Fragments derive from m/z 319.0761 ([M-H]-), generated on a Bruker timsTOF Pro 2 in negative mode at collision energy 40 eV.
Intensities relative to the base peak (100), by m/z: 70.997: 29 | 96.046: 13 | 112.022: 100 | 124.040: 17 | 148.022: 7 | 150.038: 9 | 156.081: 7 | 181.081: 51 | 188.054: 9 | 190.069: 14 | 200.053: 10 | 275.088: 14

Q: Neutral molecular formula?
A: C15H16N2O4S
Q: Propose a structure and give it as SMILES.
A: C(=O)(O)c1coc(C(=O)N(C)C2CCCc3nc(C)sc32)c1
